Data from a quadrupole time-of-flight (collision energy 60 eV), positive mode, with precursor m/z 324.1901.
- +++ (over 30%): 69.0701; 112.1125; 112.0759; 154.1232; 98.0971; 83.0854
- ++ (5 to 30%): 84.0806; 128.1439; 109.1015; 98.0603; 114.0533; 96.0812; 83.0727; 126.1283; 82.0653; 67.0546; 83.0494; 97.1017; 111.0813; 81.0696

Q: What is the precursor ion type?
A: [M+H]+
Q: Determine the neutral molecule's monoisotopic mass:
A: 323.1821
Q: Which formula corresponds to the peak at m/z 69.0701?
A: C5H9+
Q: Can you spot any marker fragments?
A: 84.0806 = tetrahydropyridinium (piperidine type)
Q: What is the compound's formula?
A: C14H24F3N3O2
Q: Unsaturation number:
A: 3
Q: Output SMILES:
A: CC(C)C1CCN(C(=O)NCC(=O)N(C)CC(F)(F)F)CC1
Q: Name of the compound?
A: N-methyl-2-{[4-(propan-2-yl)piperidine-1-carbonyl]amino}-N-(2,2,2-trifluoroethyl)acetamide
